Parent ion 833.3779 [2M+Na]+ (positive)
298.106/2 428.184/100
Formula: C25H27NO4. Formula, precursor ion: C50H54N2NaO8+. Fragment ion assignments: 428.184 C25H27NNaO4+. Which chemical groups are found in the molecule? amide, methoxy, benzene ring. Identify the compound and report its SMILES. c1cccc2c1CCCC2N(C)C(=O)CCc1c(C)c2ccc(OC)cc2oc1=O. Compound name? 3-(7-methoxy-4-methyl-2-oxo-2H-chromen-3-yl)-N-methyl-N-(1,2,3,4-tetrahydronaphthalen-1-yl)propanamide. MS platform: Bruker timsTOF Pro 2. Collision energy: 60 eV. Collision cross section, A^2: 284.2.
